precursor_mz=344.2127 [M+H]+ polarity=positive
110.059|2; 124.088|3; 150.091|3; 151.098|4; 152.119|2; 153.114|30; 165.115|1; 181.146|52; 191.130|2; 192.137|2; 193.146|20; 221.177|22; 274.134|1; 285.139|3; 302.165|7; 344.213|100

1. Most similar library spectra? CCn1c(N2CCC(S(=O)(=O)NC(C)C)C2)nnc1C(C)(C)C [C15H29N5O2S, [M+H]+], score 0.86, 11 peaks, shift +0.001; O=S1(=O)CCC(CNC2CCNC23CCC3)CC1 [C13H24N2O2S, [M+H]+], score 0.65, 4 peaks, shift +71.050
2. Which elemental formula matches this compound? C15H29N5O2S
3. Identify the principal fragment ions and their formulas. 221.177 C12H21N4+; 181.146 C9H17N4+; 153.114 C7H13N4+
4. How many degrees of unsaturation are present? 4
5. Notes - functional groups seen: sulfonamide, pyrrolidine
6. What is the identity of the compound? 1-(5-butyl-4-ethyl-4H-1,2,4-triazol-3-yl)-N-(propan-2-yl)pyrrolidine-3-sulfonamide
7. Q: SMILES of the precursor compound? CCCCc1nnc(N2CCC(S(=O)(=O)NC(C)C)C2)n1CC
8. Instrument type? Bruker timsTOF Pro 2
9. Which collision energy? 20/40/60 eV combined
